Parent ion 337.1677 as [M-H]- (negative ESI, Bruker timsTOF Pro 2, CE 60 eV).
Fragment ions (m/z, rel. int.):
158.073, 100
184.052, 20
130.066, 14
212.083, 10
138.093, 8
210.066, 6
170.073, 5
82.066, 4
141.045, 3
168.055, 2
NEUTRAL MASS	338.1743
FORMULA	C19H22N4O2
SMILES	O=C(Nc1cccc(-c2ccn[nH]2)c1)C1CC(=O)N(C2CCCC2)C1
